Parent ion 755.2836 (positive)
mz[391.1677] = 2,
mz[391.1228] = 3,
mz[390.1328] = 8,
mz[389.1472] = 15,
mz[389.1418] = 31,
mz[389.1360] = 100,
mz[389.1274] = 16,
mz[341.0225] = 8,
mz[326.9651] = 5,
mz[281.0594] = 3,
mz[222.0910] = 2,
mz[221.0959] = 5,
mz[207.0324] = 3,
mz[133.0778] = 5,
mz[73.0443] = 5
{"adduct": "[2M+Na]+", "formula": "C15H22N6O3S", "name": "N-[1-(1-methyl-1H-pyrazol-5-yl)-2-oxopiperidin-3-yl]-2-(propan-2-yl)-1H-imidazole-4-sulfonamide", "smiles": "C(C)(C)c1nc(S(=O)(=O)NC2CCCN(c3ccnn3C)C2=O)c[nH]1", "instrument": "Bruker timsTOF Pro 2", "collision_energy": "60 eV", "ccs": "250.1"}
